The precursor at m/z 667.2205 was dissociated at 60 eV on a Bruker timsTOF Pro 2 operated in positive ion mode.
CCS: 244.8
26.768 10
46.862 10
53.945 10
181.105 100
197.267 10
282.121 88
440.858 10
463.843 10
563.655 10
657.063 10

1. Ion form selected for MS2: [2M+Na]+
2. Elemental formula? C19H18N2OS
